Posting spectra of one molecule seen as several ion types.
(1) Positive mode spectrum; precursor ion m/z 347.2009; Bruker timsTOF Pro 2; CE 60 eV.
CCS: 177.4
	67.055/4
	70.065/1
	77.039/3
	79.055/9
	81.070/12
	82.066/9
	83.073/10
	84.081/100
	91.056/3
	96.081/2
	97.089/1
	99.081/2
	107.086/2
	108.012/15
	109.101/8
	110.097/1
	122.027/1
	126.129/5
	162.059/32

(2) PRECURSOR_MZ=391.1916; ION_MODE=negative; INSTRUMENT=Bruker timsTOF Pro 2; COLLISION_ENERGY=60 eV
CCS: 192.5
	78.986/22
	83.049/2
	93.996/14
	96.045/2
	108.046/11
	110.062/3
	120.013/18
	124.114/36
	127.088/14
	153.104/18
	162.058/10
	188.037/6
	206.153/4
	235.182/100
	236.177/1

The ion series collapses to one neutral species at 346.1936 from 347.2009 as [M+H]+; 346.1934 from 391.1916 as [M+HCOO]-.
1. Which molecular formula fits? C16H30N2O4S
2. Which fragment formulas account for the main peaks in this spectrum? from the [M+HCOO]- precursor, 235.182 C14H23N2O-, 153.104 C8H13N2O-, 124.114 C8H14N-, 120.013 C3H6NO2S-, 78.986 CH3O2S-
3. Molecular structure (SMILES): CCC1(CC)C(NC(=O)C2CCCN(S(C)(=O)=O)C2)CC1OC
